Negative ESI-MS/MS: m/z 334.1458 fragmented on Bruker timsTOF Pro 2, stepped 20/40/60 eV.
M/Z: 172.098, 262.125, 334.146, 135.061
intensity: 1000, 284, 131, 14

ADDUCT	[M-H]-
FORMULA	C18H22FNO4
FRAGMENTS	262.125 C15H17FNO2-; 172.098 C8H14NO3-
SMILES	O=C(O)CCN(CC1CCCO1)C(=O)C1CCc2cc(F)ccc21
